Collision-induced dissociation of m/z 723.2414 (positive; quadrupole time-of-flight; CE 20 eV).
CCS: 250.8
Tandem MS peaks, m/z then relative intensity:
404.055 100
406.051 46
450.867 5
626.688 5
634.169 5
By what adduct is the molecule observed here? [2M+Na]+. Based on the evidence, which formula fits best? C20H18N2O4.
